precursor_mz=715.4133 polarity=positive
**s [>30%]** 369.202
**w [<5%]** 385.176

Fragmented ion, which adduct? [2M+Na]+. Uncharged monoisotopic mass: 346.2117. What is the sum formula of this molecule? C17H26N6O2. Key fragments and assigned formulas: 369.202 C17H26N6NaO2+. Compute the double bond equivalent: 8. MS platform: Bruker timsTOF Pro 2. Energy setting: 20/40/60 eV combined. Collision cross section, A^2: 258.7.
